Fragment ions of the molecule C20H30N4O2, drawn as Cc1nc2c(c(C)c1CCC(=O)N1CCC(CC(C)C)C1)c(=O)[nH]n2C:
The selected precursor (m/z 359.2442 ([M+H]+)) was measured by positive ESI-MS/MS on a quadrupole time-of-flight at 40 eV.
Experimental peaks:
128.144,7
190.098,100
192.078,2
232.109,8
341.234,2
359.245,7
